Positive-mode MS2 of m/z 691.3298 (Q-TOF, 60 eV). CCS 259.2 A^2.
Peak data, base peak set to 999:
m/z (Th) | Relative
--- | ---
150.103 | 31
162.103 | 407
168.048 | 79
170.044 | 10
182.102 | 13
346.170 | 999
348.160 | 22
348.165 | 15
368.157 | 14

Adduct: [2M+H]+
Neutral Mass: 345.1623
Precursor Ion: C34H47N10O2S2+
Fragments: 346.170 C17H24N5OS+; 168.048 C8H10NOS+; 162.103 C9H12N3+; 150.103 C8H12N3+
Formula: C17H23N5OS
Rdbe: 9
Groups: amide, thiazole
Smiles: CC(C)(C)c1nc(C(=O)NCc2nnc(C3CC3)n2C2CC2)cs1
